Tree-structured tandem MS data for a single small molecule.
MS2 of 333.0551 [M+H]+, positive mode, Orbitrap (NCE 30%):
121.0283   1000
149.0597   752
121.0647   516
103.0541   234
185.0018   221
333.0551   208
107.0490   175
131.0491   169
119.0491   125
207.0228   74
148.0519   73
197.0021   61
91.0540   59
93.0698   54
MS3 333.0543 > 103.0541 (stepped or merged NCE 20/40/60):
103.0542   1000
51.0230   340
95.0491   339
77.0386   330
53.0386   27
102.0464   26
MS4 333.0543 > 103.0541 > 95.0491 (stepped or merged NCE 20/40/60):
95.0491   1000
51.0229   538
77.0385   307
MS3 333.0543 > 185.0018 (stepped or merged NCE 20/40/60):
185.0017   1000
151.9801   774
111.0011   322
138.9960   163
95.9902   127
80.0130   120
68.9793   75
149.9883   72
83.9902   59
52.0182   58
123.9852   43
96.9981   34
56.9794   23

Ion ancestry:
C15H13N2O5S+ -(C7H6N2O5S)-> C8H7+
C15H13N2O5S+ -(C9H8O2)-> C6H5N2O3S+
formula: C15H12N2O5S
class: Organoheterocyclic compounds > Benzodioxanes > Benzo-1,4-dioxanes
smiles: O=c1c2sccc2n(CC2COc3ccccc3O2)c(=O)n1O
